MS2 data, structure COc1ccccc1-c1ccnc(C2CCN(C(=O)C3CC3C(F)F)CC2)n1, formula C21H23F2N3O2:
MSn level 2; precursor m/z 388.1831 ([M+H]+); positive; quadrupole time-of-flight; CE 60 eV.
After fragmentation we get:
>30% | 91.036 [C4H5F2+] / 223.087 / 237.103 / 238.110 [C15H14N2O+] / 253.134 [C16H17N2O+]
5-30% | 119.031 [C5H5F2O+] / 211.087 / 225.102 [C14H13N2O+]
CCS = 182.2
